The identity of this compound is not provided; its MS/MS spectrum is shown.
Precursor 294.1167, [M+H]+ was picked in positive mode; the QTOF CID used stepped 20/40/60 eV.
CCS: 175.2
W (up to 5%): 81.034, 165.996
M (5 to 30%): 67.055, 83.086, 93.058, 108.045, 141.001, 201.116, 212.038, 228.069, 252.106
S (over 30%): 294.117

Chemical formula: C15H19NO3S. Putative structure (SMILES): CCS(=O)(=O)c1ccc(NC(=O)CC2C=CCC2)cc1.
